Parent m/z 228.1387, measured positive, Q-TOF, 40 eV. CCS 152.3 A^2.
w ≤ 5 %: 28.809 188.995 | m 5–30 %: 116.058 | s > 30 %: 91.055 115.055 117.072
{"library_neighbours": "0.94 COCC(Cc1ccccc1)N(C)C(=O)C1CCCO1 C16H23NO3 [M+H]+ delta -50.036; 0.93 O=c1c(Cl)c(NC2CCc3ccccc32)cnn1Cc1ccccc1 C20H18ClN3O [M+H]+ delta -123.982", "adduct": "[M+H-H2O]+", "formula": "C15H19NO2", "fragments": "117.072 C9H9+; 115.055 C9H7+; 91.055 C7H7+", "rdbe": "7", "smiles": "O=C(NCC(CO)c1ccccc1)C1CC=CC1"}
